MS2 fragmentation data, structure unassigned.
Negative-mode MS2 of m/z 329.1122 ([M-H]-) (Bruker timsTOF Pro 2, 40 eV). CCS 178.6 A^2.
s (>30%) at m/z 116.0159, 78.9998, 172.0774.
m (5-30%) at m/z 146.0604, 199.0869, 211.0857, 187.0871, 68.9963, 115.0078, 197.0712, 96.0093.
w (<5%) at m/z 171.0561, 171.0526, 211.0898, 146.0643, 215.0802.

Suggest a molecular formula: C15H17F3N2O3. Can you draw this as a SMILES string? CC(NC(=O)COCC(F)(F)F)c1ccc2c(c1)CCC(=O)N2.
